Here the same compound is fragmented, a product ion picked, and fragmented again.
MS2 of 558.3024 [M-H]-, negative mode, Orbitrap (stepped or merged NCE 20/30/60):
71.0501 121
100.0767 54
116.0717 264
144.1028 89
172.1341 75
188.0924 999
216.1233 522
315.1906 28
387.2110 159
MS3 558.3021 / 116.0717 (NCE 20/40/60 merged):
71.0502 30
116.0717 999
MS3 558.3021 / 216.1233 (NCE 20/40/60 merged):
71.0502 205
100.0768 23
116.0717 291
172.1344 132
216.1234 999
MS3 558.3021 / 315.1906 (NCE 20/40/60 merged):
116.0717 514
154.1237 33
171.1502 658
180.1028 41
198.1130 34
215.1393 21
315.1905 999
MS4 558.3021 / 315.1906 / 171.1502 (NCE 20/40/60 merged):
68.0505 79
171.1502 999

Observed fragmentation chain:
C26H44N3O10-, minus C21H34N2O8 gives C5H10NO2-
C26H44N3O10-, minus C16H26N2O6 gives C10H18NO4-
C26H44N3O10-, minus C11H17NO5 gives C15H27N2O5-, minus C6H8O4 gives C9H19N2O-
- Write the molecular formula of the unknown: C26H45N3O10
- Putative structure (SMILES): CC(O)C(=O)NC(C(=O)OC(C(=O)NC(C(=O)OC(C)C(=O)NC(C(=O)O)C(C)C)C(C)C)C(C)C)C(C)C
